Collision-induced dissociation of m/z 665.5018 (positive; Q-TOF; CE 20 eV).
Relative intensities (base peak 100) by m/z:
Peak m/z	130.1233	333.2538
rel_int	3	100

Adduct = [2M+H]+
Formula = C20H32N2O2
Fragments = 333.2538 C20H33N2O2+
Smiles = CC1CC(NC(=O)NC(Cc2ccccc2)C(C)(C)C)CC(C)O1
Name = 1-(3,3-dimethyl-1-phenylbutan-2-yl)-3-(2,6-dimethyloxan-4-yl)urea
